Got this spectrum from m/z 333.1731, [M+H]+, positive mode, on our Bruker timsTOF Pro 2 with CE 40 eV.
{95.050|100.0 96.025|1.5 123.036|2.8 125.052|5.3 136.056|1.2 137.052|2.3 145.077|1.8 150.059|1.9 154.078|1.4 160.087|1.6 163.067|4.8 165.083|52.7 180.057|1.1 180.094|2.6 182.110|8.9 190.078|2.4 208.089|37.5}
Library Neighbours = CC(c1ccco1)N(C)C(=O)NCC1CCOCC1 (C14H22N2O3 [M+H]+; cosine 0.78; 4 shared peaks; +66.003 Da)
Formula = C17H21FN4O2
Precursor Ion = C17H22FN4O2+
Fragments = 208.089 C10H11FN3O+; 182.110 C9H13FN3+; 165.083 C9H10FN2+; 163.067 C9H8FN2+; 125.052 C6H6FN2+
Rdbe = 9
Smiles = c1ccnc(N2CCC(NC(=O)N(C)Cc3ccc(C)o3)C2)c1F
